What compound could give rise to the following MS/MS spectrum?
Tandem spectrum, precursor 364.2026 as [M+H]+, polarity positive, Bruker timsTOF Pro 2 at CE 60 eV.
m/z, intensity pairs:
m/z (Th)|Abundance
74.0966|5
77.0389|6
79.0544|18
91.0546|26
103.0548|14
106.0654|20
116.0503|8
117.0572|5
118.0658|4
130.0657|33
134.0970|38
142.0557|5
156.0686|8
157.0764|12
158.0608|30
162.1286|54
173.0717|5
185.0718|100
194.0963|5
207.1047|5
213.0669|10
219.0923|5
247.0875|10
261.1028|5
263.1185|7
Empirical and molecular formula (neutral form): C22H25N3O2
Compound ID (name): 2-(diethylamino)-N-[2-methyl-5-(1,3-oxazol-2-yl)phenyl]-2-phenylacetamide
Translate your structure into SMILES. CCN(CC)C(C(=O)Nc1cc(-c2ncco2)ccc1C)c1ccccc1
